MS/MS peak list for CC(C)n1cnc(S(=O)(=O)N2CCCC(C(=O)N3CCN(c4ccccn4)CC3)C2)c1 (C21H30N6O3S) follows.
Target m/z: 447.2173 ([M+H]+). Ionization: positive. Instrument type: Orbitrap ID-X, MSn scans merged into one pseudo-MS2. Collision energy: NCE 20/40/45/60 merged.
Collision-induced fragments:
41.0386:5[C3H5+] 43.0542:6[C3H7+] 59.9902:6[CH2NS+] 67.0290:10[C3H3N2+] 70.0649:15[C4H8N+] 78.0337:4[C5H4N+] 96.0442:11[C5H6NO+] 111.0915:5[C6H11N2+] 112.0755:3[C6H10NO+] 121.0758:29[C7H9N2+] 130.9908:7[C3H3N2O2S+] 149.0014:90 157.0429:4[C6H9N2OS+] 164.1182:19[C9H14N3+] 173.0379:3[C6H9N2O2S+] 178.0974:6[C9H12N3O+] 191.0484:81[C6H11N2O3S+] 220.1445:13[C12H18N3O+] 284.1065:34[C12H18N3O3S+] 447.2168:100[C21H31N6O3S+]
